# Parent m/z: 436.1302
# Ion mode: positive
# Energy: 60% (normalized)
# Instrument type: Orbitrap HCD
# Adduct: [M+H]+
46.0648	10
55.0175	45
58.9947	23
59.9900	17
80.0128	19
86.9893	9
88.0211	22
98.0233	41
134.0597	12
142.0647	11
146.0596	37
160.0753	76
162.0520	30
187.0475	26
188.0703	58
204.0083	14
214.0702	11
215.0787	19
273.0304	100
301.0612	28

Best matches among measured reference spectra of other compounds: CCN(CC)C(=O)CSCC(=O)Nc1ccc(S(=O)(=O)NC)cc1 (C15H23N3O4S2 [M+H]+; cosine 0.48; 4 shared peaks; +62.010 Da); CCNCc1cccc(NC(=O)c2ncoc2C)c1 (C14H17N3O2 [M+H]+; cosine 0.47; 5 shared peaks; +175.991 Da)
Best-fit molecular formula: C21H20F3N3O2S
Identify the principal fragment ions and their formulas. 273.0304 C11H8F3N2OS+, 188.0703 C11H10NO2+, 160.0753 C10H10NO+, 98.0233 C4H4NO2+, 55.0175 C3H3O+
Unsaturation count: 12
List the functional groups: amide; lactam; thioether; benzene ring; trifluoromethyl
Structure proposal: CCN1C(=O)C(CC(=O)Nc2cccc(C)c2)SC1=Nc1cccc(C(F)(F)F)c1
What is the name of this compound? 2-(3-ethyl-4-oxo-2-{[3-(trifluoromethyl)phenyl]imino}-1,3-thiazolidin-5-yl)-N-(3-methylphenyl)acetamide
